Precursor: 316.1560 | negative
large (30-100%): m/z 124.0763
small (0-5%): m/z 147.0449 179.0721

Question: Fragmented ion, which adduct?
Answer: [M-H]-
Question: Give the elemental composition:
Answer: C18H23NO4
Question: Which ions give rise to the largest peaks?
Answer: 124.0763 C7H10NO-
Question: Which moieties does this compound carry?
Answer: carboxylic acid; amide; methoxy; benzene ring
Question: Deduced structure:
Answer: COc1ccccc1CC(CNC(=O)C1CC1C1CC1)C(=O)O
Question: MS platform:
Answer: Bruker timsTOF Pro 2
Question: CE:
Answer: 40 eV
Question: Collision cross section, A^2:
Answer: 187.7
